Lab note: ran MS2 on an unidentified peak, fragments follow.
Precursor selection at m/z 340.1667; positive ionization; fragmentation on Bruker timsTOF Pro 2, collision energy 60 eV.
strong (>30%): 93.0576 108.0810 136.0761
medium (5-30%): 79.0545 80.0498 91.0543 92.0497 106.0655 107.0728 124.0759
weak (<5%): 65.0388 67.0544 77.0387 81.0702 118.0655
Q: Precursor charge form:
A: [M+H]+
Q: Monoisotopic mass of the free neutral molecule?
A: 339.1583
Q: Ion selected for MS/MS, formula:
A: C19H22N3O3+
Q: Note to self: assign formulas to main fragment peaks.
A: 136.0761 C8H10NO+; 108.0810 C7H10N+; 93.0576 C6H7N+
Q: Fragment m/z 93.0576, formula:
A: C6H7N+
Q: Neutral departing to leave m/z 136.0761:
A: C11H12N2O2
Q: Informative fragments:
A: 77.0387 = phenyl
Q: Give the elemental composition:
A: C19H21N3O3
Q: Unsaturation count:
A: 11
Q: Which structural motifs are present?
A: amide; lactam; benzene ring; pyridine
Q: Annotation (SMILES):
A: c1ccccc1N1CC(C(=O)NCc2c(C)cc(C)[nH]c2=O)CC1=O
